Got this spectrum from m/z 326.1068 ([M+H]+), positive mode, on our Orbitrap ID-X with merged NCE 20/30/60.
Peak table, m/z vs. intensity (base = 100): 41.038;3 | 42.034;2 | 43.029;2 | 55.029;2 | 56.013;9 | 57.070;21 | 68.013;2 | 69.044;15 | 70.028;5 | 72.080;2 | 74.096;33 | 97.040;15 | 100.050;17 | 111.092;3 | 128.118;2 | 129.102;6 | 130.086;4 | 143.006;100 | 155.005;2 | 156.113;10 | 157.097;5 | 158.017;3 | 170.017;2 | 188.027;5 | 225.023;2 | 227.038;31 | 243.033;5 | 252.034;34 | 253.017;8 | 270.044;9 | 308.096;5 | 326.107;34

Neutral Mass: 325.0993
Formula: C15H17ClFN3O2
Smiles: CCCCNC(=O)Cc1noc(Cc2ccc(F)cc2Cl)n1
